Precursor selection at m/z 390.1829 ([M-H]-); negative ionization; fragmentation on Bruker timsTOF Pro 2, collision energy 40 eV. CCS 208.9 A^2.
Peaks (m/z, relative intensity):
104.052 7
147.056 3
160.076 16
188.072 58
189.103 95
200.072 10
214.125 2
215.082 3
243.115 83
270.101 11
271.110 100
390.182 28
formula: C23H25N3O3
smiles: Cc1cc(NC(=O)C2CC(=O)N(Cc3ccccc3)C2)ccc1N1CCCC1=O
name: 1-benzyl-N-[3-methyl-4-(2-oxopyrrolidin-1-yl)phenyl]-5-oxopyrrolidine-3-carboxamide
